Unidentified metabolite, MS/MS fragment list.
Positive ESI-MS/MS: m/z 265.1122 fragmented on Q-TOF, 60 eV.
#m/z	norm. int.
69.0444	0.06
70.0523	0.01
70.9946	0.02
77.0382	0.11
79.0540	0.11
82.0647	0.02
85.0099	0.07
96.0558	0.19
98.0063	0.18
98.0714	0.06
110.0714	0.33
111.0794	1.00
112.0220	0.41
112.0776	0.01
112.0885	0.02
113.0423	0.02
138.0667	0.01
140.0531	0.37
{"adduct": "[M+H]+", "neutral_mass": "264.1045", "precursor_ion": "C12H17N4OS+", "fragments": "140.0531 C7H10NS+, 112.0220 C5H6NS+, 110.0714 C5H8N3+, 98.0714 C4H8N3+, 98.0063 C4H4NS+, 96.0558 C4H6N3+", "formula": "C12H16N4OS", "rdbe": "7", "groups": "thiazole", "smiles": "Cc1nnc(Cn2c3c(sc2=O)CCCC3)n1C"}
